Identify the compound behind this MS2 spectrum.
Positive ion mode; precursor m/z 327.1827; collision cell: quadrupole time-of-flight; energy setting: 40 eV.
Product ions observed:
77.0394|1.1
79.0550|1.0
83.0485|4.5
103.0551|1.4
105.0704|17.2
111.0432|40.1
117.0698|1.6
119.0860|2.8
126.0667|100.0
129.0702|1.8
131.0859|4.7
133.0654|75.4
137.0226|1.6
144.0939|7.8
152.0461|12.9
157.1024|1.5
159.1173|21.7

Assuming [M+H]+, subtracting the adduct gives 327.1827 - 1.0073 = 326.1754 Da for the neutral.
Neutral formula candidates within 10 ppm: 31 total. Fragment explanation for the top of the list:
C15H23FN4O3 0.0 ppm, 99%
C9H24FN8O2P +3.2 ppm, 64%
C18H22N4O2 +3.5 ppm, 98%
C15H26N4O2S -6.8 ppm, 98%
C11H19FN10O +8.2 ppm, 94%
Tie-break: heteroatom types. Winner C18H22N4O2 (+3.5 ppm, RDBE 10); runner-up C15H23FN4O3 needs more element kinds.
Diagnostic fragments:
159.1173 C12H15+, loss of C6H8N4O2
152.0461 C6H6N3O2+, loss of C12H17N
144.0939 C11H12+, loss of C7H11N4O2
131.0859 C10H11+, loss of C8H12N4O2
126.0667 C5H8N3O+, loss of C13H15NO
105.0704 C8H9+, loss of C10H14N4O2
83.0485 C5H7O+, loss of C13H16N4O
Fragmentation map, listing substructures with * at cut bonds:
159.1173 *CCCC(*)c1cccc(C)c1C
152.0461 *C(=O)Nc1ncncc1OC
144.0939 *CCC(*)c1cccc(C)c1C
131.0859 *CC(*)c1cccc(C)c1C
Match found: C18H22N4O2 / COc1cncnc1NC(=O)N1CCCC1c1cccc(C)c1C
